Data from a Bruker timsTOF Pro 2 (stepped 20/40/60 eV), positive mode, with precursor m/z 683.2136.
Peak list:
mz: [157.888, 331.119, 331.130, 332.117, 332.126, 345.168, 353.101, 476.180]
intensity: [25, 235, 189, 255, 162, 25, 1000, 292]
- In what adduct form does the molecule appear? [2M+Na]+
- If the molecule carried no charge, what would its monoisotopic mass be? 330.1117
- State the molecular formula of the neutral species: C19H14N4O2
- What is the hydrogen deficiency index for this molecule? 15
